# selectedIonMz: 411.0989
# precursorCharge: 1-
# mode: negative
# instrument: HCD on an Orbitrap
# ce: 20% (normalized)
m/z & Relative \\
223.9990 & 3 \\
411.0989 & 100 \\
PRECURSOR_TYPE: [M-H]-. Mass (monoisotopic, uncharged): 412.1068. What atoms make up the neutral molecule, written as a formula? C19H19F3N2O3S. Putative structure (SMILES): Cc1ccc(N2CC(CNS(=O)(=O)c3cccc(C(F)(F)F)c3)CC2=O)cc1.
